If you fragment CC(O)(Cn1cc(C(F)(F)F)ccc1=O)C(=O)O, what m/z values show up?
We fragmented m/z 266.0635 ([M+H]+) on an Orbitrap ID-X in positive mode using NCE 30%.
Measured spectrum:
> 30 %: m/z 220.0578 [C9H9F3NO2+]
5–30 %: m/z 46.0651 164.0316 [C6H5F3NO+]
